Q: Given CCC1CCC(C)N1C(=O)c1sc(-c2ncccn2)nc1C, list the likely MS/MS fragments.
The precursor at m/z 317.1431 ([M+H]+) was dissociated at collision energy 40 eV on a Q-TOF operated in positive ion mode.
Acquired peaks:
mz,intensity
97.102,12
106.040,12
176.029,42
178.044,100
204.023,92
206.039,11
221.050,16
317.144,72
CCS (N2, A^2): 174.8
